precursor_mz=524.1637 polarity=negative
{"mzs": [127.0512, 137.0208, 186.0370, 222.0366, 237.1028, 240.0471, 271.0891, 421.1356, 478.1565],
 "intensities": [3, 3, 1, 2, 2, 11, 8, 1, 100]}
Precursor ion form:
[M+HCOO]-
What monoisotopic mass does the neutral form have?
479.1657
Formula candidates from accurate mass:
C26H23F2N3O4 (-0.3 ppm), C19H28F6NO4P (-1.1 ppm), C19H29NO13 (+3.4 ppm), C13H27F6N5O5S (+3.7 ppm); 144 CHNOPSFCl formulas within 5 ppm
So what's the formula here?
C26H23F2N3O4
IHD?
16
Which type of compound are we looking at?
Amino acids, peptides, and analogues
Proposed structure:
CC(NC(=O)C(O)c1cc(F)cc(F)c1)C(=O)NC1C(=O)N(C)c2ccccc2-c2ccccc21
Instrument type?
Orbitrap ID-X, MSn scans merged into one pseudo-MS2
Collision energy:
merged NCE 15/20/40/60
